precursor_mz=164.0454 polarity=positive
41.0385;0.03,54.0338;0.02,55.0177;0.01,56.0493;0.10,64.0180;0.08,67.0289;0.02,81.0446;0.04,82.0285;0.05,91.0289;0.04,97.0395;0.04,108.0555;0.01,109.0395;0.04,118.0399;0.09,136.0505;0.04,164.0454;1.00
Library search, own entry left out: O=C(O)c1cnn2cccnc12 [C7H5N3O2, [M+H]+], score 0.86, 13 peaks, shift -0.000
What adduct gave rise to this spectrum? [M+H]+
Best-fit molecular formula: C7H5N3O2
Major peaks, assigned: 136.0505 C6H6N3O+; 118.0399 C6H4N3+
Compound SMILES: O=C(O)c1cn2cccnc2n1
Which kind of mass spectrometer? Orbitrap ID-X, MSn scans merged into one pseudo-MS2
Energy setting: NCE 20/40/60 merged
